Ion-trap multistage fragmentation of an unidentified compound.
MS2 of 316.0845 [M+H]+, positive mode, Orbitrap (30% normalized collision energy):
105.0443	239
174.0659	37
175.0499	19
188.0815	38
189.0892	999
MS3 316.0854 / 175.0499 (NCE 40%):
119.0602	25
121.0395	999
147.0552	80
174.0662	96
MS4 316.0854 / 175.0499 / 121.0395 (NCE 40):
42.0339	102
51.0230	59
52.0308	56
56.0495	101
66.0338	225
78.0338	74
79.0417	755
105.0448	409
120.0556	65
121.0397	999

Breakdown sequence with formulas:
C16H15ClN3O2+, minus C7H8ClN gives C9H7N2O2+, minus C3H2O gives C6H5N2O+
Q: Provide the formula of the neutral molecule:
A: C16H14ClN3O2
Q: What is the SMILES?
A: CC(C)(Oc1ccc(Cl)cc1)c1nc(-c2ccncc2)no1
